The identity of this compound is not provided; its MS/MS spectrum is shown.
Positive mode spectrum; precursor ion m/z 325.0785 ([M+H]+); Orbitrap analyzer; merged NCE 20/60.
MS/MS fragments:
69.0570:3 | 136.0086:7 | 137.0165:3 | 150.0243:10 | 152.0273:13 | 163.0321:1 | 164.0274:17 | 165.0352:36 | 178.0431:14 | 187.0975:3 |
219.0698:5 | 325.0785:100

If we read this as [M+H]+, the neutral should be 325.0785 - 1.0073 = 324.0712 Da.
Mass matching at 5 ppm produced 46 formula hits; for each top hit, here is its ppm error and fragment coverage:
C13H16N4O2S2 -0.8 ppm, 100%
C11H10F2N8S -1.5 ppm, 100%
C13H13F5N2S -2.3 ppm, 89%
C10H14F2N4O4S +2.6 ppm, 93%
Both C13H16N4O2S2 and C11H10F2N8S annotate the same product ions, yet the formula is C13H16N4O2S2 (-0.8 ppm, RDBE 8).
Formulas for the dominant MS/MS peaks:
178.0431 C8H8N3S+, loss of C5H9NO2S
165.0352 C7H7N3S+, loss of C6H10NO2S
164.0274 C7H6N3S+, loss of C6H11NO2S
152.0273 C6H6N3S+, loss of C7H11NO2S
136.0086 C6H4N2S+, loss of C7H13N2O2S
Each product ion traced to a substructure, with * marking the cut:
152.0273 *N(*)c1nc2cnccc2s1
136.0086 *c1nc2cnccc2s1
On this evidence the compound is 1-(cyclopropanesulfonyl)-4-{[1,3]thiazolo[4,5-c]pyridin-2-yl}piperazine (C13H16N4O2S2), SMILES c12cnccc1sc(N1CCN(S(=O)(=O)C3CC3)CC1)n2.
